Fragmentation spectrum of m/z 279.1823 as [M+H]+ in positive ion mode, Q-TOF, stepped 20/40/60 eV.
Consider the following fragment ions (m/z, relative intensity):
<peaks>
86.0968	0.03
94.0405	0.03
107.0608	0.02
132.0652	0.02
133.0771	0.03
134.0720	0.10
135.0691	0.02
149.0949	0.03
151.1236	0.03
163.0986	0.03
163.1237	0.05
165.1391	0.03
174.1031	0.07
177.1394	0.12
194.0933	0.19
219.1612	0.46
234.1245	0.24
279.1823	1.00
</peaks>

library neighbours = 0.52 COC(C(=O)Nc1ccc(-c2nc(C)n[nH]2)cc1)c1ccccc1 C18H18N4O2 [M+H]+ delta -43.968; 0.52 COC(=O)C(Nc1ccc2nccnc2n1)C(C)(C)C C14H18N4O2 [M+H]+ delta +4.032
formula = C14H22N4O2
precursor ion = C14H23N4O2+
fragments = 234.1245 C12H16N3O2+; 219.1612 C12H19N4+; 194.0933 C9H12N3O2+; 174.1031 C10H12N3+; 134.0720 C7H8N3+; 86.0968 C5H12N+
rdbe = 6
smiles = c1(C(=O)OC)nccc(N2CC(C)N(CC)C(C)C2)n1
